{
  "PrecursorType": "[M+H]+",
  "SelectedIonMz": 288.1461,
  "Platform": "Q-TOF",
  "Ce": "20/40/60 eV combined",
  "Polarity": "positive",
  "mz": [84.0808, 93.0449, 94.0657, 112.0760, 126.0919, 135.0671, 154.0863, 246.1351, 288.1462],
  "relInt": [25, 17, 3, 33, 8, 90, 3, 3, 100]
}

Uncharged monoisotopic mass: 287.1382. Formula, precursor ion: C14H18N5O2+. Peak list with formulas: 154.0863 C8H12NO2+; 135.0671 C6H7N4+; 126.0919 C7H12NO+; 112.0760 C6H10NO+; 93.0449 C5H5N2+; 84.0808 C5H10N+. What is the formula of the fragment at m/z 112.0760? C6H10NO+. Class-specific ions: 84.0808 = tetrahydropyridinium (piperidine type). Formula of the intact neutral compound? C14H17N5O2. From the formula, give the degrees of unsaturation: 9. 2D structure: CC(=O)N1CCC(C(=O)Nc2nnc3ccccn23)CC1.
